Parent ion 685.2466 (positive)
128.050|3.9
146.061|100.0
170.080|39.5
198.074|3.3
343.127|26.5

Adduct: [2M+H]+
Formula: C16H17F3N2O3
Fragments: 198.074 C7H11F3NO2+; 170.080 C6H11F3NO+; 128.050 C6H7FNO+
Groups: amide; lactam; alcohol; benzene ring; piperidine; trifluoromethyl
Smiles: O=C1CC(C(=O)N2CCC(O)(C(F)(F)F)CC2)c2ccccc2N1
Name: 4-[4-hydroxy-4-(trifluoromethyl)piperidine-1-carbonyl]-1,2,3,4-tetrahydroquinolin-2-one
Instrument: Bruker timsTOF Pro 2
Collision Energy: 60 eV
Ccs: 239.3
